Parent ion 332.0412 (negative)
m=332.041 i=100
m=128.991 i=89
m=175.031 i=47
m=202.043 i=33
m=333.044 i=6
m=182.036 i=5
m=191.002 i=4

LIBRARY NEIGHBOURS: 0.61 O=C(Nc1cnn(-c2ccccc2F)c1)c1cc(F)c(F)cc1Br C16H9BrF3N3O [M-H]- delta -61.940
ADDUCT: [M-H]-
CANDIDATE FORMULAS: C10H16N5O2PS2 (+0.5 ppm), C16H10ClF2N3O (+1.3 ppm), C9H17Cl2N3O6 (-2.9 ppm); 84 CHNOPSFCl formulas within 10 ppm
FORMULA: C16H10ClF2N3O
FRAGMENTS: 182.036 C10H4N3O-; 128.991 C6H3ClF-
GROUPS: amide; benzene ring; pyrazole; aryl fluoride; aryl chloride
SMILES: O=C(Nc1cnn(-c2ccccc2F)c1)c1cc(Cl)ccc1F
NAME: 5-chloro-2-fluoro-N-[1-(2-fluorophenyl)-1H-pyrazol-4-yl]benzamide
INSTRUMENT: Bruker timsTOF Pro 2
COLLISION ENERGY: stepped 20/40/60 eV
CCS: 176.5
